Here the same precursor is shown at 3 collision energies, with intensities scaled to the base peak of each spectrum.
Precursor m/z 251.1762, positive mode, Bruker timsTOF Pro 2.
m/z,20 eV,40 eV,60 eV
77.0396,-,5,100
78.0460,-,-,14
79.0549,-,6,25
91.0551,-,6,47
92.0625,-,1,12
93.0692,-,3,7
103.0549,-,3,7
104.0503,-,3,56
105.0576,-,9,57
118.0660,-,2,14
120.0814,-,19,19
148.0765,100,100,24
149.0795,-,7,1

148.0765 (C9H10NO+) rules the low-energy spectrum, and 77.0396 (C6H5+) rules the high-energy one.
- Which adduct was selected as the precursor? [M+H]+
- Write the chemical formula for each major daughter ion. 148.0765 C9H10NO+; 120.0814 C8H10N+; 118.0660 C8H8N+; 105.0576 C7H7N+; 104.0503 C7H6N+; 91.0551 C7H7+; 79.0549 C6H7+; 77.0396 C6H5+
- Neutral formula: C14H22N2O2
- Name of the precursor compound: 4-(dimethylamino)-N-[(2S)-1-hydroxy-3-methylbutan-2-yl]benzamide
- Suggested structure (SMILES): CC(C)C(CO)NC(=O)c1ccc(N(C)C)cc1
